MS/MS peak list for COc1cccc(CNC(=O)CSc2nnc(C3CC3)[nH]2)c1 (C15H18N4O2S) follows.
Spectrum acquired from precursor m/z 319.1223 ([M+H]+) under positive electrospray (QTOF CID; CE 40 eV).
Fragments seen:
strong (>30%): 121.0653 [C8H9O+] 154.0438 [C6H8N3S+]
medium (5-30%): 91.0546 [C7H7+] 125.0170 [C5H5N2S+] 182.0391 [C7H8N3OS+]
weak (<5%): 77.0389 [C6H5+] 95.0615 106.0420
